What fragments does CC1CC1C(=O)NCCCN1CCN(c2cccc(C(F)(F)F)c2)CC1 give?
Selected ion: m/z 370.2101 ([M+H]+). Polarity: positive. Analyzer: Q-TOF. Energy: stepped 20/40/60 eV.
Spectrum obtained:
83.0492:64[C5H7O+] 112.0761:6[C6H10NO+] 140.1076:75[C8H14NO+] 243.1108:2[C12H14F3N2+] 271.1424:3[C14H18F3N2+] 370.2105:100[C19H27F3N3O+]
